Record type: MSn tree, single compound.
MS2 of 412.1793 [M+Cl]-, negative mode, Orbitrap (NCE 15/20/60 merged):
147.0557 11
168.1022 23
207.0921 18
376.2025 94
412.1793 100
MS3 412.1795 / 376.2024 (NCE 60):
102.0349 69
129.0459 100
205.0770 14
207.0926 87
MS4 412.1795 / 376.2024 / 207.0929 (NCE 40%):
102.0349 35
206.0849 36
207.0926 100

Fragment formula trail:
C23H27ClN3O2-, minus ClH gives C23H26N3O2-, minus C9H15NO2 gives C14H11N2-
FORMULA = C23H27N3O2
SMILES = C(C(=O)NC1CCCCCC1CO)(c1ccccc1)n1cnc2ccccc21
